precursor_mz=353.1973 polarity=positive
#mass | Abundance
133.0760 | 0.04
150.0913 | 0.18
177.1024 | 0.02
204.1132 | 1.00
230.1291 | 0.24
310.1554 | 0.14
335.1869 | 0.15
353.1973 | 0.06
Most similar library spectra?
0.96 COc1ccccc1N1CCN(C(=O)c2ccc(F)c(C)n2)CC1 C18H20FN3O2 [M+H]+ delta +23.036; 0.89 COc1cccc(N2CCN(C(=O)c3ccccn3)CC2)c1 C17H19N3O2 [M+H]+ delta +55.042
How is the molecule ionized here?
[M+H]+
Theoretical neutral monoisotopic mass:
352.1899
What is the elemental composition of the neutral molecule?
C20H24N4O2
Main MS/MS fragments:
230.1291 C13H16N3O+, 204.1132 C11H14N3O+, 150.0913 C9H12NO+
Product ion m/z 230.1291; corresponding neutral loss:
C7H9NO
Total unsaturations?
11
SMILES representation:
COc1ccccc1N1CCN(C(=O)c2cc(C)nc(C3CC3)n2)CC1
Which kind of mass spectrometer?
Orbitrap ID-X
CE:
NCE 30%
